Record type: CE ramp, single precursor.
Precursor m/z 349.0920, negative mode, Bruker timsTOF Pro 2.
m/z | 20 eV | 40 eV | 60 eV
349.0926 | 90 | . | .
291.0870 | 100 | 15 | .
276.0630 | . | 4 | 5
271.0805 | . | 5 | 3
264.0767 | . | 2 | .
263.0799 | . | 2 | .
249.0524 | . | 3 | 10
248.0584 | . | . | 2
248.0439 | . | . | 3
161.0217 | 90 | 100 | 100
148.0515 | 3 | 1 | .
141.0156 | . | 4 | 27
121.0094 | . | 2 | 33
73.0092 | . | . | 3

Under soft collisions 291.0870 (C14H10F3N4-) leads; under hard collisions 161.0217 (C7H4F3O-) leads.
{"adduct": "[M-H]-", "fragments": "291.0870 C14H10F3N4-, 161.0217 C7H4F3O-, 141.0156 C7H3F2O-, 121.0094 C7H2FO-", "formula": "C16H13F3N4O2", "smiles": "O(CC(=O)Nc1cnc2[nH]nc(C)c2c1)c1ccc(C(F)(F)F)cc1"}
